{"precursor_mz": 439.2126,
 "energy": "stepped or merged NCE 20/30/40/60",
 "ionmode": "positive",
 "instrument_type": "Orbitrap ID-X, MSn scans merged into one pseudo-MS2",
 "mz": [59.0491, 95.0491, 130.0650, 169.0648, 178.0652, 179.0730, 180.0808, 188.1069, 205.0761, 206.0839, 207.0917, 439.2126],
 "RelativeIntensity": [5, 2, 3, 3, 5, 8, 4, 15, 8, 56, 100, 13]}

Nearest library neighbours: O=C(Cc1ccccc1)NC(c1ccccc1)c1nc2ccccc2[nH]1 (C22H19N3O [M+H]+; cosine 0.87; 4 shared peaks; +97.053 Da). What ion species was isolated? [M+H]+. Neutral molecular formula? C27H26N4O2. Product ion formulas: 207.0917 C14H11N2+; 206.0839 C14H10N2+; 205.0761 C14H9N2+; 188.1069 C12H14NO+; 59.0491 C3H7O+. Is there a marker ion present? 130.0650 = indolylmethyl (quinolinium). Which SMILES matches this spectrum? COCCn1cc(CC(=O)NC(c2ccccc2)c2nc3ccccc3[nH]2)c2ccccc21.
